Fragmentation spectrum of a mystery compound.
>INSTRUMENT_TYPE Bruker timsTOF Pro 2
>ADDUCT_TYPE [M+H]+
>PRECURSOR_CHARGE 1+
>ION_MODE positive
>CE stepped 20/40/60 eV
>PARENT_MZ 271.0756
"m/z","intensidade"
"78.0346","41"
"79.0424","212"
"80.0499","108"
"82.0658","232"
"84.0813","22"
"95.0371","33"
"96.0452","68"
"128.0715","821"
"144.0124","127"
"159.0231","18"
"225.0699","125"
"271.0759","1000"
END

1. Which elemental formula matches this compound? C11H14N2O4S
2. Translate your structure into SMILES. C1CC(C)N(S(=O)(=O)c2cccnc2)C1C(=O)O
